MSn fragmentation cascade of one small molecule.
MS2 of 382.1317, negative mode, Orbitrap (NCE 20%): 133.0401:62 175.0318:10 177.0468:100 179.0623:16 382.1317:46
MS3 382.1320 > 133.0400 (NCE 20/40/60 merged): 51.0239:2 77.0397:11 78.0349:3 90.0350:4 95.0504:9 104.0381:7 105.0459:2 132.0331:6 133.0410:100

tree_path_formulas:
C21H21ClN3O2- -(C14H16ClNO)-> C7H5N2O-
{"adduct": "[M-H]-", "formula": "C21H22ClN3O2", "smiles": "O=C(NCCn1cc(-c2ccco2)cn1)C1(c2ccc(Cl)cc2)CCCC1"}
